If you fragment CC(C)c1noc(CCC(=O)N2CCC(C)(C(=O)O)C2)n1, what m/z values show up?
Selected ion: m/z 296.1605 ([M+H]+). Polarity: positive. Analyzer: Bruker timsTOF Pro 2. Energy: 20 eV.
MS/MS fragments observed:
296.1606 100
212.0928 77
125.0355 21
167.0826 21
130.0870 8
184.0979 3
250.1556 3
